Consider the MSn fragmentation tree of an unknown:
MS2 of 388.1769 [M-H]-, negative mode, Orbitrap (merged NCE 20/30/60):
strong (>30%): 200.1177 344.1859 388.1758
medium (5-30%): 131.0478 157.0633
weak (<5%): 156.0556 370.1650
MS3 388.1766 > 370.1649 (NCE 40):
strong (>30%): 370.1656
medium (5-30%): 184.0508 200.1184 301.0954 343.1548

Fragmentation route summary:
C22H22N5O2- -(H2O)-> C22H20N5O-
formula: C22H23N5O2
smiles: O=C(O)c1ccccc1Nc1ccnc(Nc2ccc(N3CCCCC3)cc2)n1
